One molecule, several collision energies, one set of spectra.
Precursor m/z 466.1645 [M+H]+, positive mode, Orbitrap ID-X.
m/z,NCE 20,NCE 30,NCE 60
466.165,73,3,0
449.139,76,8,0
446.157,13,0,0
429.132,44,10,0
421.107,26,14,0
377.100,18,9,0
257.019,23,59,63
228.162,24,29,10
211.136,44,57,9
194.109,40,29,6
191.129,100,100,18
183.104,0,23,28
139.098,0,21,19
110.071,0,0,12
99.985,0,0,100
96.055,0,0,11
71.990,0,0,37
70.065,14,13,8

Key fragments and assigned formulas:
449.139 C20H20F3N6OS+; 446.157 C20H22F2N7OS+; 429.132 C20H19F2N6OS+; 421.107 C18H16F3N6OS+; 377.100 C16H15F2N6OS+; 228.162 C10H19FN5+; 211.136 C10H16FN4+; 194.109 C10H13FN3+
Elemental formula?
C20H22F3N7OS
What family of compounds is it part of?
Organoheterocyclic compounds > Azoles > Thiazoles
Please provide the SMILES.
Cn1ncc(NC(=O)c2nc(-c3c(F)cccc3F)sc2N)c1N1CCC(N)C(F)CC1
